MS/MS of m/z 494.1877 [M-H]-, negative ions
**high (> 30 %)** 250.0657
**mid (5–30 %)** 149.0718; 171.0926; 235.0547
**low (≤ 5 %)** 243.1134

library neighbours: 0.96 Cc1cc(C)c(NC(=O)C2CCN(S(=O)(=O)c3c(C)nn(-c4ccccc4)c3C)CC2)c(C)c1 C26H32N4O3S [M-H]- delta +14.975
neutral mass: 495.1940
formula: C25H29N5O4S
fragments: 250.0657 C11H12N3O2S-, 235.0547 C11H11N2O2S-, 171.0926 C11H11N2-, 149.0718 C8H9N2O-
smiles: c1ccc(-n2nc(C)c(S(=O)(=O)N3CCC(C(=O)Nc4ccc(NC(C)=O)cc4)CC3)c2C)cc1
name: 1-[(3,5-DIMETHYL-1-PHENYL-1H-PYRAZOL-4-YL)SULFONYL]-N-(4-ACETAMIDOPHENYL)PIPERIDINE-4-CARBOXAMIDE
instrument: Orbitrap ID-X
collision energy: NCE 45
